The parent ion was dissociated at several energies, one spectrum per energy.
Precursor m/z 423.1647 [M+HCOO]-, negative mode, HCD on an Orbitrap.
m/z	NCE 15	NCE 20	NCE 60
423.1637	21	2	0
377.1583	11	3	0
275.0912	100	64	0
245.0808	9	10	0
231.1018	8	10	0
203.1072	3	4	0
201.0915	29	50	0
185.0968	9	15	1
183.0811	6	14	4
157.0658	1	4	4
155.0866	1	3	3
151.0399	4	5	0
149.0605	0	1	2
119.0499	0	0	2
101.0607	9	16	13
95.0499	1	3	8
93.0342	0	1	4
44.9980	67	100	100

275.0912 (C15H15O5-) rules the low-energy spectrum, and 44.9980 (CHO2-) rules the high-energy one.
Question: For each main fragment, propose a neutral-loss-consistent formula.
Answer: 377.1583 C20H25O7-, 275.0912 C15H15O5-, 201.0915 C13H13O2-, 185.0968 C13H13O-, 101.0607 C5H9O2-, 44.9980 CHO2-
Question: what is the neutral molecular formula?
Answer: C20H26O7
Question: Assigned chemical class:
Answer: Terpene lactones
Question: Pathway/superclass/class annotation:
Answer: Terpenoids; Sesquiterpenoids; Germacrane sesquiterpenoids
Question: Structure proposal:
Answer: C=C1C(=O)OC2C=C(CO)CCC=C(C=O)C(O)C(OC(=O)C(C)CC)C12
